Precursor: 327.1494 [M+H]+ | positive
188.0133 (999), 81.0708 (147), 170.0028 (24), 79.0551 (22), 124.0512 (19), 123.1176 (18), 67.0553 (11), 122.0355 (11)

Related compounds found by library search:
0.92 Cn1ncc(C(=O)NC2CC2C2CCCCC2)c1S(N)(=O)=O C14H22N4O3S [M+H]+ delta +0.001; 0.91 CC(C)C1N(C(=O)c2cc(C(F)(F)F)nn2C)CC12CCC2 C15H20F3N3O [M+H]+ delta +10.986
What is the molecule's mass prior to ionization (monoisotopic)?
326.1413
Best-fit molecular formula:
C14H22N4O3S
Write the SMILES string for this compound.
C1CCCC=C(CCNC(=O)c2cnn(C)c2S(N)(=O)=O)C1
Instrument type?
Bruker timsTOF Pro 2
Energy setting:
40 eV
CCS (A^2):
175.5
